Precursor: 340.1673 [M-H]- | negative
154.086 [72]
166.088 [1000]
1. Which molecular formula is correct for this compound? C19H23N3O3
2. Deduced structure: O=C(O)C12CCCC1CN(Cc1nc(CCc3ccccc3)no1)C2
3. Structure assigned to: (3aS,6aR)-2-{[3-(2-phenylethyl)-1,2,4-oxadiazol-5-yl]methyl}-octahydrocyclopenta[c]pyrrole-3a-carboxylic acid
4. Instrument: Bruker timsTOF Pro 2
5. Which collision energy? 40 eV
6. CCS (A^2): 184.3
